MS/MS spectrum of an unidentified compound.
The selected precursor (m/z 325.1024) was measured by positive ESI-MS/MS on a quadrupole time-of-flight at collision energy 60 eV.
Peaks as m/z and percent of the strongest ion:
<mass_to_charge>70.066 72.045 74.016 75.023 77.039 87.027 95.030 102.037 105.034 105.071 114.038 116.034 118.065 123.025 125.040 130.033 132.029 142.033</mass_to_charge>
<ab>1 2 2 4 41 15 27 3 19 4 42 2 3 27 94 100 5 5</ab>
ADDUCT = [M+H]+
NEUTRAL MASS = 324.0944
PRECURSOR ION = C15H18FN2O3S+
FRAGMENTS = 125.040 C7H6FO+, 114.038 C5H8NS+, 77.039 C6H5+
DIAGNOSTIC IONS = 77.039 = phenyl
FORMULA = C15H17FN2O3S
RDBE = 8
GROUPS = amide, phenol, benzene ring, thiazole, aryl fluoride
SMILES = c1(CNC(=O)CCn2c(C)c(C)sc2=O)ccc(O)c(F)c1
